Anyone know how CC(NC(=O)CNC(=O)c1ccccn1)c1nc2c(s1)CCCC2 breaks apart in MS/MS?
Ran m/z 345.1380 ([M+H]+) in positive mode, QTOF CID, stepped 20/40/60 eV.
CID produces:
m/z (Th)	345.1390	183.0961	168.0656	166.0692	163.0511	138.0376	135.0557	113.0423	106.0290	79.0545	78.0341	77.0389
int	16	2	5	100	3	13	5	3	3	6	3	3
label	C17H21N4O2S+	C9H15N2S+	-	C9H12NS+	C8H7N2O2+	C7H8NS+	C7H7N2O+	-	C6H4NO+	-	C5H4N+	-
CCS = 179.7
